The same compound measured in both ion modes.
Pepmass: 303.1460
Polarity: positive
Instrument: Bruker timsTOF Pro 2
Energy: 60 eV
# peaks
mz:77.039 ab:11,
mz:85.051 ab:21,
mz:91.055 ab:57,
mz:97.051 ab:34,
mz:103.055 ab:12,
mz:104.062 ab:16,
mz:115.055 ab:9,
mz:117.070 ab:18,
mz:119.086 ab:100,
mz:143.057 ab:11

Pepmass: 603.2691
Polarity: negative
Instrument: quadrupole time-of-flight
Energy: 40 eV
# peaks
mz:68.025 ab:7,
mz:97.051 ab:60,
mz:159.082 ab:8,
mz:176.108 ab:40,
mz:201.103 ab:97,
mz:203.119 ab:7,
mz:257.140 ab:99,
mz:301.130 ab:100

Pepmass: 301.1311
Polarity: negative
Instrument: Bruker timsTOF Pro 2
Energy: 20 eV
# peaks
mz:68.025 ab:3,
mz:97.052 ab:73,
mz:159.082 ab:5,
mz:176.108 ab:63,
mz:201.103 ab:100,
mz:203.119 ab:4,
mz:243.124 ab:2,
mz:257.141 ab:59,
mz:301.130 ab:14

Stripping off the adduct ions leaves 302.1387 from 303.1460 as [M+H]+, 302.1382 from 603.2691 as [2M-H]-, 302.1384 from 301.1311 as [M-H]-.
formula: C15H18N4O3
fragments: from the [2M-H]- precursor, 301.130 C15H17N4O3-; 257.140 C14H17N4O-; 176.108 C11H14NO-; 159.082 C11H11O-; 97.051 C3H5N4-
smiles: Cc1ccc(CCC(=O)Nc2ncn(CC(=O)O)n2)c(C)c1
name: 2-{3-[3-(2,4-dimethylphenyl)propanamido]-1H-1,2,4-triazol-1-yl}acetic acid
